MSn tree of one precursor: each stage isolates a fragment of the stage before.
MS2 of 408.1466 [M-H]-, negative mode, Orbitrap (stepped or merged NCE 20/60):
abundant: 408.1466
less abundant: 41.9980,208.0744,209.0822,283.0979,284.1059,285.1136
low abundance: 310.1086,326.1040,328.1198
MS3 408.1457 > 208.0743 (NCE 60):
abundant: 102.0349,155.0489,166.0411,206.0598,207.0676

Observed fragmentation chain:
C24H18N5O2- -(C12H10NO2)-> C12H8N4-
Q: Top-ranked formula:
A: C24H19N5O2
Q: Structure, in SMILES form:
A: O=C(NCc1ccco1)c1cccc(Nc2c(-c3ccccc3)nc3cnccn23)c1
Q: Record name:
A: N-[(FURAN-2-YL)METHYL]-3-({2-PHENYLIMIDAZO[1,2-A]PYRAZIN-3-YL}AMINO)BENZAMIDE
